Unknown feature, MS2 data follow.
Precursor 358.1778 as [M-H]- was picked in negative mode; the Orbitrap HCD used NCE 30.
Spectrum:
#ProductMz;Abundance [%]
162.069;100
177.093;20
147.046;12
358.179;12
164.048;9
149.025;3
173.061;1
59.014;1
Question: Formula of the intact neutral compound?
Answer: C19H25N3O4
Question: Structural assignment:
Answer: COc1cc2c(cc1OC)C(CC(=O)O)N(Cc1cn(C)nc1C)CC2
